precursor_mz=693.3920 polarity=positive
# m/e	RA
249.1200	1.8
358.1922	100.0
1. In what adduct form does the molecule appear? [2M+Na]+
2. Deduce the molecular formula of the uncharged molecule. C18H26FN3O2
3. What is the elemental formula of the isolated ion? C36H52F2N6NaO4+
4. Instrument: Bruker timsTOF Pro 2
5. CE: 40 eV
6. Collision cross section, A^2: 268.9
